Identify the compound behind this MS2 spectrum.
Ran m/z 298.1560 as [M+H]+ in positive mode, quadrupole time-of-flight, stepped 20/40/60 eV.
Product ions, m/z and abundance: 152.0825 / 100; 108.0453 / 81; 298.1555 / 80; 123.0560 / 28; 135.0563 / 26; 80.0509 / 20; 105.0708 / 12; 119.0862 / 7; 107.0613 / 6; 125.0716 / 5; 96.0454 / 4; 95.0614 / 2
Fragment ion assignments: 152.0825 C7H10N3O+, 123.0560 C6H7N2O+, 108.0453 C6H6NO+. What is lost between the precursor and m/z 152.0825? C10H10O. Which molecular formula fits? C17H19N3O2. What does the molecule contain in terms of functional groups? amide, benzene ring, pyrimidine. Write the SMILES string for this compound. C(Cc1ccccc1C)C(=O)N1CCc2nc[nH]c(=O)c2C1.
